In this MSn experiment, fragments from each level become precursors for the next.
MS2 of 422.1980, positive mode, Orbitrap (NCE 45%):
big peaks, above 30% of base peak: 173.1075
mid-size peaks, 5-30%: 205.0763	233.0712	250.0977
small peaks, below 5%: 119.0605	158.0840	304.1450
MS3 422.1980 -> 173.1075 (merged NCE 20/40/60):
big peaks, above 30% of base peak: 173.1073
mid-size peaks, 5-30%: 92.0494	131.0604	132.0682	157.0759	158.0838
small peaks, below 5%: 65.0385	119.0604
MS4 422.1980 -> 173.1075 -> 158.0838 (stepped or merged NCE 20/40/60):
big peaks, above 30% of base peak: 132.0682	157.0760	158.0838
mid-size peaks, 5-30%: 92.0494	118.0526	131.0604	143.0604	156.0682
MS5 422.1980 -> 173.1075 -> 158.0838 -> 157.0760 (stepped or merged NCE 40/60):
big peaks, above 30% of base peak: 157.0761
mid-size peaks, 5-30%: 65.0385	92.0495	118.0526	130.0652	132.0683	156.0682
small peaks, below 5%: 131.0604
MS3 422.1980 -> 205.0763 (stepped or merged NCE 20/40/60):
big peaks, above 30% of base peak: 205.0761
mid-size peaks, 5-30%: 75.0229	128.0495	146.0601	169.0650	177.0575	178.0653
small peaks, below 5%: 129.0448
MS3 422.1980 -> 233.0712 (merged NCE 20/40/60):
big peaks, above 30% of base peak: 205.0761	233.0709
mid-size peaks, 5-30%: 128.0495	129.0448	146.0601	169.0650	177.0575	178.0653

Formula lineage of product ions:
C26H24N5O+ -(C15H11N3O)-> C11H13N2+ -(CH3)-> C10H10N2+ -(H)-> C10H9N2+
C26H24N5O+ -(C12H15N3O)-> C14H9N2+
C26H24N5O+ -(C11H15N3)-> C15H9N2O+
{"adduct": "[M+H]+", "formula": "C26H23N5O", "smiles": "CC(C)C(NC(=O)c1cc(-c2cccnc2)nc2ccccc12)c1nc2ccccc2[nH]1"}
